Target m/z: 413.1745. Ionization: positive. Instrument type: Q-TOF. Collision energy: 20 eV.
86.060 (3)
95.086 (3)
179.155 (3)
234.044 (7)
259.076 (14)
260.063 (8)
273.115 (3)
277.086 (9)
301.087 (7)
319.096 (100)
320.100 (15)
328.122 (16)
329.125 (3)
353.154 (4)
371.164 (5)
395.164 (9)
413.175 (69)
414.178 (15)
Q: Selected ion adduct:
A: [M+H]+
Q: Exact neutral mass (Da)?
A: 412.1666
Q: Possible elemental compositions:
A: C22H25ClN4O2 (+1.5 ppm), C18H33ClO6S (-3.4 ppm), C18H23F3N6S (+3.7 ppm), C16H25F4N4O2P (+5.1 ppm), C16H29ClF4O5 (+7.9 ppm); 141 CHNOPSFCl formulas within 10 ppm
Q: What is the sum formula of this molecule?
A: C22H25ClN4O2
Q: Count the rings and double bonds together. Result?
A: 12
Q: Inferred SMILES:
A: CC(=O)N1CCN(C(=O)c2ccnc(-c3ccc(Cl)cc3)n2)CC12CCCCC2
Q: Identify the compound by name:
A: 1-{4-[2-(4-chlorophenyl)pyrimidine-4-carbonyl]-1,4-diazaspiro[5.5]undecan-1-yl}ethan-1-one
